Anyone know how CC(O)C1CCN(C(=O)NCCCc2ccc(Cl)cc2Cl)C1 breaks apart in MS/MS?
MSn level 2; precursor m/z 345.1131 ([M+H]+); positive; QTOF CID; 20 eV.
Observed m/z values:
{116.107, 100}
{345.114, 64}
{98.097, 45}
{142.086, 20}
{327.102, 4}
